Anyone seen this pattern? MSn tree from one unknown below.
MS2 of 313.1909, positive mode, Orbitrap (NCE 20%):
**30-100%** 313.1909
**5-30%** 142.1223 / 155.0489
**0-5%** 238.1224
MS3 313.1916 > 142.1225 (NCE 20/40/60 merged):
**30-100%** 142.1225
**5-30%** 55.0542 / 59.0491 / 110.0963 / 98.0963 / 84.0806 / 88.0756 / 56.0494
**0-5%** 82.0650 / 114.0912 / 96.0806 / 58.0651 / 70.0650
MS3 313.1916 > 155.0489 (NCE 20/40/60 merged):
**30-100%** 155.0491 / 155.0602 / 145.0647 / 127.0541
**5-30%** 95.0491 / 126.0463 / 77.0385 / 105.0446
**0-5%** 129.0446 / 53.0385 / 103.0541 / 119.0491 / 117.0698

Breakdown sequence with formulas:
C19H25N2O2+ -(C11H9NO)-> C8H16NO+
C19H25N2O2+ -(C8H18N2O)-> C11H7O+
ADDUCT: [M+H]+
FORMULA: C19H24N2O2
SMILES: COCCN1CCC(NC(=O)c2ccc3ccccc3c2)CC1
